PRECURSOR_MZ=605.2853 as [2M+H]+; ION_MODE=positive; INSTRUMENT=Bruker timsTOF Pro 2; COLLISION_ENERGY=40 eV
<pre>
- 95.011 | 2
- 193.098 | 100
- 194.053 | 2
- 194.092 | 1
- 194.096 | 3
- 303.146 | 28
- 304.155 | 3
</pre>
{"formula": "C15H18N4O3", "fragments": "303.146 C15H19N4O3+; 193.098 C10H13N2O2+", "smiles": "O=C(c1ccoc1)N1CCN(Cc2nnc(C3CC3)o2)CC1"}
